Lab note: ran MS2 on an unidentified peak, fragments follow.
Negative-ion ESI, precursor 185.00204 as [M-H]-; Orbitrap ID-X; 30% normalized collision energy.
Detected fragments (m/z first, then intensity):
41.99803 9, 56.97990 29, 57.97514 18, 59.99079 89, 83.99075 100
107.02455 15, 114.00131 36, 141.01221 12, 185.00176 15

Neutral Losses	CO2 (carbon dioxide) to 141.01221
Formula	C6H6N2O3S
Name	2-(1,3-thiazol-4-ylformamido)acetic acid
Smiles	O=C(O)CNC(=O)c1cscn1
